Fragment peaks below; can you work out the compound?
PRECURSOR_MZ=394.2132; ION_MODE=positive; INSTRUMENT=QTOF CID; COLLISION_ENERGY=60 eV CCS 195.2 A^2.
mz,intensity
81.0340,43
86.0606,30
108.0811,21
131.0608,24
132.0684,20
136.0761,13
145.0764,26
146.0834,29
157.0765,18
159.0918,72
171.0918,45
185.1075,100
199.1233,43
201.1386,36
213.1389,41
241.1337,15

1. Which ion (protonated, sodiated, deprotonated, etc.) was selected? [M+H]+
2. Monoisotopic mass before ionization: 393.2052
3. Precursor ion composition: C23H28N3O3+
4. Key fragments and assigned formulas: 199.1233 C13H15N2+; 185.1075 C12H13N2+; 171.0918 C11H11N2+; 159.0918 C10H11N2+; 81.0340 C5H5O+
5. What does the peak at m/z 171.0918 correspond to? C11H11N2+
6. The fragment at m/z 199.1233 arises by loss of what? C10H13NO3
7. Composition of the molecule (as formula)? C23H27N3O3
8. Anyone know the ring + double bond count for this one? 12
9. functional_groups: amide; benzene ring; morpholine; furan; imidazole
10. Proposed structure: O=C(Cn1c(C2CCCCC2)nc2ccccc21)N1CCOCC1c1ccco1
